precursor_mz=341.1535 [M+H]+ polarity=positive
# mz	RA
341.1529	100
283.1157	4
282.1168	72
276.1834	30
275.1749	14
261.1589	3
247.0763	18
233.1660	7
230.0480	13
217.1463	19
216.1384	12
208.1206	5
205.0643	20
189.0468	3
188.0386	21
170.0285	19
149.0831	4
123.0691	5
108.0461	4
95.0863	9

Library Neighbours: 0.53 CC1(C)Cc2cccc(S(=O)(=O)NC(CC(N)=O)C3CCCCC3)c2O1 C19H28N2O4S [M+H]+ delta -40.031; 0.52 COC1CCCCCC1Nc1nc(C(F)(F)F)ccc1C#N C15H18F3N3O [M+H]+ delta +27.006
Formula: C16H24N2O4S
Fragments: 282.1168 C14H20NO3S+; 276.1834 C16H24N2O2+; 275.1749 C16H23N2O2+; 247.0763 C9H15N2O4S+; 217.1463 C14H19NO+; 205.0643 C7H13N2O3S+; 188.0386 C7H10NO3S+; 170.0285 C7H8NO2S+
Smiles: C1(NC(=O)C2CCS(=O)(=O)C23CN(C(C)=O)C3)CC2(CCC2)C1
Name: 2-acetyl-5,5-dioxo-N-{spiro[3.3]heptan-2-yl}-5lambda6-thia-2-azaspiro[3.4]octane-8-carboxamide
Instrument: Bruker timsTOF Pro 2
Collision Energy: 20 eV
Ccs: 212.7
